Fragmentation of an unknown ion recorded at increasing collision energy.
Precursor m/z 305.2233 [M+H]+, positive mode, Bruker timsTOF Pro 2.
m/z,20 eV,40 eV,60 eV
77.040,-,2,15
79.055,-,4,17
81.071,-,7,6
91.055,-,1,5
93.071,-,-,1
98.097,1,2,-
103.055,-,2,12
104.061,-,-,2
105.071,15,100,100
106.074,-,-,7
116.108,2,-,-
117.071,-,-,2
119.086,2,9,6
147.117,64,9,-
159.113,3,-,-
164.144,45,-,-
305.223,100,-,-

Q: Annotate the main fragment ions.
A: 164.144 C11H18N+, 147.117 C11H15+, 79.055 C6H7+, 77.040 C6H5+
Q: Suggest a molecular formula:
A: C18H28N2O2
Q: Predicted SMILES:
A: Cc1cccc(C(C)(C)CNC(=O)NC2CCC(O)CC2)c1
Q: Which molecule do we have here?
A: 1-(4-hydroxycyclohexyl)-3-[2-methyl-2-(3-methylphenyl)propyl]urea
